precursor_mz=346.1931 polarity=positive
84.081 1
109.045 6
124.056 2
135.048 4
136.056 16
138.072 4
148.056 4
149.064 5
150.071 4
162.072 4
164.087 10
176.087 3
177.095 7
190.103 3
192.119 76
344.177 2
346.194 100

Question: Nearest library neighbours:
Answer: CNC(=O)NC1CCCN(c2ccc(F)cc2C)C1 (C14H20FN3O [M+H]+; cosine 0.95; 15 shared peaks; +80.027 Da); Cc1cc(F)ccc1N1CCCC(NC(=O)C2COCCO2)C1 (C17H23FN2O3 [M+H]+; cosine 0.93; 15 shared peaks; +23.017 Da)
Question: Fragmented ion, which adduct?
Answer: [M+H]+
Question: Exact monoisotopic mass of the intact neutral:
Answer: 345.1853
Question: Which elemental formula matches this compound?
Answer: C19H24FN3O2
Question: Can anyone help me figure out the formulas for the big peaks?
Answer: 192.119 C12H15FN+; 164.087 C10H11FN+; 136.056 C8H7FN+
Question: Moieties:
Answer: imide, aniline nitrogen, urea, benzene ring, piperidine, aryl fluoride
Question: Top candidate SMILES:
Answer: Cc1cc(F)ccc1N1CCCC(N2C(=O)NC3(CCCC3)C2=O)C1
Question: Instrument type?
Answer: Bruker timsTOF Pro 2
Question: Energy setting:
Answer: 20/40/60 eV combined
Question: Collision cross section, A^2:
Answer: 181.5
